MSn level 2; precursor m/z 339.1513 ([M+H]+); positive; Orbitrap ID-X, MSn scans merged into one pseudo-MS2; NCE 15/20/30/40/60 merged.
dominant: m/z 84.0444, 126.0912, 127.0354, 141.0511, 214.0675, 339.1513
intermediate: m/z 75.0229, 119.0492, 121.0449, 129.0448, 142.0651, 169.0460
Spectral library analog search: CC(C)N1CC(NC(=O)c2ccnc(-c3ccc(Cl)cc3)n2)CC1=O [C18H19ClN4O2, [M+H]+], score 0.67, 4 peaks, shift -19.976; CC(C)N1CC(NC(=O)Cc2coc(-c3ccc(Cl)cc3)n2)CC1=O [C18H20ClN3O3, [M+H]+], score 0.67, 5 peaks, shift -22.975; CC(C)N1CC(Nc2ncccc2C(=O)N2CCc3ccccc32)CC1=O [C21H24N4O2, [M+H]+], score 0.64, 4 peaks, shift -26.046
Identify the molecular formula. C17H20F2N2O3
Annotate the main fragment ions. 214.0675 C10H10F2NO2+; 126.0912 C7H12NO+; 84.0444 C4H6NO+
Putative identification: (2S)-N-[3-(2,6-difluorophenyl)oxetan-3-yl]-5-oxo-1-(propan-2-yl)pyrrolidine-2-carboxamide
In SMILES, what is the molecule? CC(C)N1C(=O)CCC1C(=O)NC1(c2c(F)cccc2F)COC1
